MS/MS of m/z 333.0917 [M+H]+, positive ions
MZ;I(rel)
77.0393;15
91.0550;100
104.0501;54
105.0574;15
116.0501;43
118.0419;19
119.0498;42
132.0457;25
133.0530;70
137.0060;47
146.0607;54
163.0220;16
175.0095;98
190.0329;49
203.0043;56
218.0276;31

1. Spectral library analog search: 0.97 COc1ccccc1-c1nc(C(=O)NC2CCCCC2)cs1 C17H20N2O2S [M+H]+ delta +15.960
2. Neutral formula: C16H16N2O4S
3. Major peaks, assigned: 218.0276 C11H8NO2S+; 203.0043 C10H5NO2S+; 190.0329 C10H8NOS+; 175.0095 C9H5NOS+; 91.0550 C7H7+
4. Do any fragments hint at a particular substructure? 77.0393 = phenyl
5. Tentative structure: COc1ccccc1-c1nc(C(=O)N2CCC(C(=O)O)C2)cs1
6. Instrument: Bruker timsTOF Pro 2
7. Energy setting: 60 eV
